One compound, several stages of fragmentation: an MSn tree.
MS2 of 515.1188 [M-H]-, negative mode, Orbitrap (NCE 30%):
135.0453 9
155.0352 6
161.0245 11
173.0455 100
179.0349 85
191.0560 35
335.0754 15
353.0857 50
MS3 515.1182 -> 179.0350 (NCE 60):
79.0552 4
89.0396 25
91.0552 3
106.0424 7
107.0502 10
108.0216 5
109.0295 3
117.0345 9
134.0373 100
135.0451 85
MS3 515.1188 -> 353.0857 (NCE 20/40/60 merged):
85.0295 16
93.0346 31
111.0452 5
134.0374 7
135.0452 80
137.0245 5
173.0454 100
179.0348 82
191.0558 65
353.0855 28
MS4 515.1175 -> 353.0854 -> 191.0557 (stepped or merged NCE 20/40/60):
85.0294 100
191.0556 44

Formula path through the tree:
C25H23O12- -(C16H16O8)-> C9H7O4-
C25H23O12- -(C9H6O3)-> C16H17O9- -(C9H6O3)-> C7H11O6-
Question: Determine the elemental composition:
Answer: C25H24O12
Question: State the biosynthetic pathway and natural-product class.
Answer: Shikimates and Phenylpropanoids; Phenylpropanoids (C6-C3); Cinnamic acids and derivatives
Question: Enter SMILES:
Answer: O=C(C=Cc1ccc(O)c(O)c1)OC1CC(O)(C(=O)O)CC(O)C1OC(=O)C=Cc1ccc(O)c(O)c1
